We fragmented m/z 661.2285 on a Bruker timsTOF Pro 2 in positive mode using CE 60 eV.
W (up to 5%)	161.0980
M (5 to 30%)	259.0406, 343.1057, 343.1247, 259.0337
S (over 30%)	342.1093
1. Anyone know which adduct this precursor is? [2M+Na]+
2. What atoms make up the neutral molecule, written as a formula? C15H18ClN5O
3. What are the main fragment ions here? 342.1093 C15H18ClN5NaO+
4. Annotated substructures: amide; secondary amine; benzene ring; piperidine; aryl chloride
5. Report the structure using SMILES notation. O=C(NCc1ccccc1Cl)c1cn(C2CCNCC2)nn1
